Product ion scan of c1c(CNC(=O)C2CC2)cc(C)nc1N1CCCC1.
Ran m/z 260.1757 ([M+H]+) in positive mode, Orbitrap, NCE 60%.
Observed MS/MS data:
**S (30-100%)** 69.0332 [C4H5O+], 121.0758 [C7H9N2+], 147.0915 [C9H11N2+], 176.1307 [C11H16N2+]
**M (5-30%)** 134.0836 [C8H10N2+], 148.0993 [C9H12N2+], 163.1228 [C10H15N2+], 174.1151 [C11H14N2+], 175.1230 [C11H15N2+], 190.1338 [C11H16N3+], 218.1289 [C12H16N3O+], 258.1603
